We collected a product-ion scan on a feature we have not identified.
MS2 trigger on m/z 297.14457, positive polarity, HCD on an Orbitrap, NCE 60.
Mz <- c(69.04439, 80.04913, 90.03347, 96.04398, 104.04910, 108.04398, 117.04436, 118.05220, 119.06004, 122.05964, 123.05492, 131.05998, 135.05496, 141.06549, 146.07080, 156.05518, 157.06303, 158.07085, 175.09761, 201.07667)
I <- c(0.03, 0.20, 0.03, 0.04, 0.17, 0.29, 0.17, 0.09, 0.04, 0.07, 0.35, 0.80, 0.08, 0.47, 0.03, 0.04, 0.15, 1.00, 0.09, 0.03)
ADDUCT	[M+H]+
FORMULA	C15H16N6O
SMILES	CCc1cc(C(=O)NCc2cccnc2-n2ccnc2)n[nH]1
